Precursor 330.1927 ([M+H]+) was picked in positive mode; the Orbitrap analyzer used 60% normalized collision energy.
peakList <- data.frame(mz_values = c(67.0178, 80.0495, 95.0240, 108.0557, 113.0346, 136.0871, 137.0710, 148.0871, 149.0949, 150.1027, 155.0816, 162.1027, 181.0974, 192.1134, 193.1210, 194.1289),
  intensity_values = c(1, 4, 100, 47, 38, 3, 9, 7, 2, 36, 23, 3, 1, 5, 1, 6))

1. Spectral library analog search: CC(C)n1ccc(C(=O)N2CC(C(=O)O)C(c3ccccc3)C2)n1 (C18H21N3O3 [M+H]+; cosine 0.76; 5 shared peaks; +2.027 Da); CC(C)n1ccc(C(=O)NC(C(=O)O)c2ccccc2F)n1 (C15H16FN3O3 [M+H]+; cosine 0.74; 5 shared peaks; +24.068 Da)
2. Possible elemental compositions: C17H23N5O2 (+0.8 ppm), C13H28FNO7 (+1.3 ppm), C17H31NOS2 (+2.2 ppm), C14H27ClF3N3 (+2.6 ppm); 14 CHNOPSFCl formulas within 5 ppm
3. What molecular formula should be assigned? C17H23N5O2
4. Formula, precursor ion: C17H24N5O2+
5. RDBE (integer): 9
6. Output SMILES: CC(C)n1ccc(C(=O)N(C)c2ccc(N3CCOCC3)nc2)n1
